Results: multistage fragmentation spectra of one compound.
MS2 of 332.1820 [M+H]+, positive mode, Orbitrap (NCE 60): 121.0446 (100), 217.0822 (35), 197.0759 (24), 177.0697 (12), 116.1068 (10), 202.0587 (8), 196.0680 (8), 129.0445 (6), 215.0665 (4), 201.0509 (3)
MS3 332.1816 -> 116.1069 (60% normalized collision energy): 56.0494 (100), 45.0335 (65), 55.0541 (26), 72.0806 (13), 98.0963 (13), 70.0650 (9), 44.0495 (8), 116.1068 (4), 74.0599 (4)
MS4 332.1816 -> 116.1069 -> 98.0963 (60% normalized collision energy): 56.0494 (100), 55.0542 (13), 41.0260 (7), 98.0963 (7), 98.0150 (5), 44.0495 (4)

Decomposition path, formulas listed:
C20H24F2NO+ -(C14H10F2)-> C6H14NO+ -(H2O)-> C6H12N+
Q: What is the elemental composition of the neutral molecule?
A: C20H23F2NO
Q: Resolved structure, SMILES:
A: N1(CCOC(C)(c2ccc(F)cc2)c2ccc(F)cc2)CCCC1
